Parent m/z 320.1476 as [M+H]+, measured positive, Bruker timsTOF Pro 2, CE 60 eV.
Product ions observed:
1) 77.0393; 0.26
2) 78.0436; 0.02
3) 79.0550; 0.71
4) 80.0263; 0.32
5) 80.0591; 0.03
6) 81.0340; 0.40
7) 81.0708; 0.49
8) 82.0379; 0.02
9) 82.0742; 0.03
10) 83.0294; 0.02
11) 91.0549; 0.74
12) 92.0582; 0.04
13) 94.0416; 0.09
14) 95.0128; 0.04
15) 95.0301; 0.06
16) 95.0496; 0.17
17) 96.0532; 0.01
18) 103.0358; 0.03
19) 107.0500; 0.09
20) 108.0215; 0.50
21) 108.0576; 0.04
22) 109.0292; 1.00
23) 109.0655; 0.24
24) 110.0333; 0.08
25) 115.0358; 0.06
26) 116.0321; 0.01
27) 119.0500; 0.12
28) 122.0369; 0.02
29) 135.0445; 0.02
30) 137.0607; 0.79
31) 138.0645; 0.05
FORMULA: C15H20F3NO3
SMILES: CCCc1occc1C(=O)N1CCC(OC)(C(F)(F)F)CC1
